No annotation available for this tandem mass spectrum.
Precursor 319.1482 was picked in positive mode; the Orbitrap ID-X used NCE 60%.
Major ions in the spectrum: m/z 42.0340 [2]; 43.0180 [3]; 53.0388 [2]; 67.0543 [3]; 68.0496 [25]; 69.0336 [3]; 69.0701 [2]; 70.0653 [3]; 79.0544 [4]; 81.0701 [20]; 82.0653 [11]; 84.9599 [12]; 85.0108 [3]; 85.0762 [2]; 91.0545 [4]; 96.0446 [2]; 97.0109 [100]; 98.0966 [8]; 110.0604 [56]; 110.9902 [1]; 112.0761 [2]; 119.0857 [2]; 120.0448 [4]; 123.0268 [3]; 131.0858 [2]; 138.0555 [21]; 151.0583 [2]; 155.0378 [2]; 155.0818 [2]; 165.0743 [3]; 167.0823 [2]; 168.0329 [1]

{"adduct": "[M+H]+", "formula": "C17H22N2O2S", "smiles": "Cc1noc(C)c1CC(=O)NCC1(c2cccs2)CCCC1"}
